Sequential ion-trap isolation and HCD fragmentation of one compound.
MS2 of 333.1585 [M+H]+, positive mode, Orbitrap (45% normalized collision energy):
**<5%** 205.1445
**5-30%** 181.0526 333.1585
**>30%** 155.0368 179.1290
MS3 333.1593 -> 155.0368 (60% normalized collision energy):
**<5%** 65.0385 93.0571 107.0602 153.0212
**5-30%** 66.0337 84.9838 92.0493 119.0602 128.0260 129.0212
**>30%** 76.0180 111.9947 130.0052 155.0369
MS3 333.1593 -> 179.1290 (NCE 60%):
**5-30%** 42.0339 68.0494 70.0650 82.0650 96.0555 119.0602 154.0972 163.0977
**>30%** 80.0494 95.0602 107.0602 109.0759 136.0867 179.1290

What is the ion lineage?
C16H22ClN6+ -(C9H14N4)-> C7H8ClN2+
C16H22ClN6+ -(C7H7ClN2)-> C9H15N4+
Q: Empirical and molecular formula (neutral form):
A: C16H21ClN6
Q: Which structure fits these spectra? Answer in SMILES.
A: Cc1cc(N(C)C)nc(N2CCN(c3ccc(Cl)cn3)CC2)n1
